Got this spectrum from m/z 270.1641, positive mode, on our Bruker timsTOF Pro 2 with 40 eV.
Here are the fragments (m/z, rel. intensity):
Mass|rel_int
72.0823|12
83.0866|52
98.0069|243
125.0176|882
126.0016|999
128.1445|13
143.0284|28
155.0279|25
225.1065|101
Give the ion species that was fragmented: [M+H]+
Molecular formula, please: C13H23N3OS
Suggested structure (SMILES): CCC(C)C(CN(C)C)NC(=O)c1cc(C)sn1
Name: N-[(2S,3S)-1-(dimethylamino)-3-methylpentan-2-yl]-5-methyl-1,2-thiazole-3-carboxamide
